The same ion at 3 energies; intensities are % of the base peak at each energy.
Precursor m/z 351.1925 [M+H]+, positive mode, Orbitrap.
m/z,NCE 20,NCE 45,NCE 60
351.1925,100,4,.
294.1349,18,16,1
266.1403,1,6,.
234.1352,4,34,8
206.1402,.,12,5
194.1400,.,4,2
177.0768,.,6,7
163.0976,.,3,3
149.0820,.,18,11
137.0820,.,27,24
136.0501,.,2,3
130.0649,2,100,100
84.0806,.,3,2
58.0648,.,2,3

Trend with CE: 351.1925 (C19H23N6O+) dominant early, 130.0649 (C9H8N+) dominant late.
{"fragments": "294.1349 C16H16N5O+; 234.1352 C11H16N5O+; 206.1402 C10H16N5+; 149.0820 C7H9N4+; 137.0820 C6H9N4+; 130.0649 C9H8N+", "formula": "C19H22N6O", "smiles": "CN1CCN(c2cc(NC(=O)Cn3ccc4ccccc43)ncn2)CC1"}
